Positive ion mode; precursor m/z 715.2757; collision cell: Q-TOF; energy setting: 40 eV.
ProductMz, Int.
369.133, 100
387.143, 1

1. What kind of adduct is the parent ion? [2M+Na]+
2. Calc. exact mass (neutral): 346.1430
3. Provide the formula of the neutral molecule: C20H18N4O2
